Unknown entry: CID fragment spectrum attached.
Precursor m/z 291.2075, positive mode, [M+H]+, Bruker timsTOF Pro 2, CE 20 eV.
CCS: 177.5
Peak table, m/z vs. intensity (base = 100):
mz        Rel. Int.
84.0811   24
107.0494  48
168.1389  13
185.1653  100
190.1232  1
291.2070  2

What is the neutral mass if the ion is [M+H]+? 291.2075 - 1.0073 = 290.2002 Da.
Got 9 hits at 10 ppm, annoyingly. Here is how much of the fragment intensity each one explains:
C10H26N8S +0.4 ppm, 74%
C14H27FN2O3 -1.2 ppm, 74%
C17H26N2O2 +2.7 ppm, 100%
C12H27ClN6 +5.7 ppm, 100%
C12H24F2N6 -9.7 ppm, 99%
The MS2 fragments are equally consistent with C17H26N2O2 and with C12H27ClN6; C17H26N2O2 is the formula (+2.7 ppm, RDBE 6).
The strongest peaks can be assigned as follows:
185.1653 C10H21N2O+, loss of C7H6O
168.1389 C10H18NO+, loss of C7H9NO
107.0494 C7H7O+, loss of C10H20N2O; hydroxybenzyl
84.0811 C5H10N+, loss of C12H17NO2
Pieces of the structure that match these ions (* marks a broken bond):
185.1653 *NC1(C(=O)NCC(C)C)CCCC1
168.1389 *C1(C(=O)NCC(C)C)CCCC1
107.0494 *Cc1ccc(O)cc1
84.0811 *NC1(*)CCCC1
Confirmed: CC(C)CNC(=O)C1(NCc2ccc(O)cc2)CCCC1 (C17H26N2O2).
